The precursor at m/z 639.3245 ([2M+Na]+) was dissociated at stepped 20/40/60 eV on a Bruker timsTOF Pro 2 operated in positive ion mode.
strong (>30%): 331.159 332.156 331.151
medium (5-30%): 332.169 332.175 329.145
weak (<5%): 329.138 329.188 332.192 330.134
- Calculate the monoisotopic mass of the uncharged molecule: 308.1671
- Assigned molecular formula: C15H24N4OS
